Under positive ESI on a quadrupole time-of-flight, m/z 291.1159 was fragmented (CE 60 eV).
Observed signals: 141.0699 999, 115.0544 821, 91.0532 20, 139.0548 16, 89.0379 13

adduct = [M+H]+
formula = C15H18N2O2S
name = 3-(2-methanesulfinylethyl)-1-[(naphthalen-2-yl)methyl]urea
smiles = CS(=O)CCNC(=O)NCc1ccc2ccccc2c1
